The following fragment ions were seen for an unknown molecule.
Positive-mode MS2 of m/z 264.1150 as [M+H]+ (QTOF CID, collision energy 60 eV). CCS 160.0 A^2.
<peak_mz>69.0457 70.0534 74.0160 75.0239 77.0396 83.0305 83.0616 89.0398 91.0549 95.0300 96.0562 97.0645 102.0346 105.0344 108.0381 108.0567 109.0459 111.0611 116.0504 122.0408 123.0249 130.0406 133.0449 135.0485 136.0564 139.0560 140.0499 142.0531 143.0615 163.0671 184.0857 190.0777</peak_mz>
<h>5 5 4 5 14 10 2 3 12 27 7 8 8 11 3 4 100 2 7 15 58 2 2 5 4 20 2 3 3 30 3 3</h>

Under [M+H]+, neutral M equals 264.1150 - 1.0073 = 263.1077 Da.
10 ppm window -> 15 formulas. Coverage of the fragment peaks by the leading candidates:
C10H15F2N3O3 -1.6 ppm, 59%
C5H16ClF2N7O +1.6 ppm, 52%
C13H14FN3O2 +2.7 ppm, 99%
C11H19FNO3P -3.6 ppm, 56%
C8H15ClFN7 +6.0 ppm, 78%
For C13H14FN3O2, m/z 190.0777 corresponds to C10H9FN3+; C8H15ClFN7 offers no such fragment.
Result: C13H14FN3O2 explains the most MS/MS signal at +2.7 ppm, RDBE 8.
Annotated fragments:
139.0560 C8H8FO+, loss of C5H7N3O
123.0249 C7H4FO+, loss of C6H11N3O
122.0408 C7H5FN+, loss of C6H10N2O2
109.0459 C7H6F+, loss of C6H9N3O2; fluorobenzyl
95.0300 C6H4F+, loss of C7H11N3O2
Q: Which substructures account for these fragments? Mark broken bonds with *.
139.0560 *C(=O)C(*)c1ccccc1F
122.0408 *NC(*)c1ccccc1F
109.0459 *C(*)c1ccccc1F
95.0300 *c1ccccc1F
Answer: methyl 2-(2-fluorophenyl)-2-[(1-methyl-1H-pyrazol-4-yl)amino]acetate; C13H14FN3O2; COC(=O)C(Nc1cnn(C)c1)c1ccccc1F
